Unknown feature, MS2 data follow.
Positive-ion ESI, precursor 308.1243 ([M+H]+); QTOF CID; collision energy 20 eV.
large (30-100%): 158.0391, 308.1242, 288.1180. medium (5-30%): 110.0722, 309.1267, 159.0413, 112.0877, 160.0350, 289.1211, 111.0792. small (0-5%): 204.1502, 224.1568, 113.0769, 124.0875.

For [M+H]+ the neutral molecule weighs 308.1243 - 1.0073 = 307.1170.
Of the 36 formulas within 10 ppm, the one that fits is C12H19F2N3O2S (+1.4 ppm, RDBE 4).
Working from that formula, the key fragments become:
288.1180 C12H19FN3O2S+, loss of hydrogen fluoride (FH)
113.0769 C7H10F+, loss of C5H10FN3O2S
112.0877 C5H10N3+, loss of C7H10F2O2S
Solution: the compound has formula C12H19F2N3O2S and SMILES c1cc(N(C)S(=O)(=O)CC2CCCCC2(F)F)nn1C.
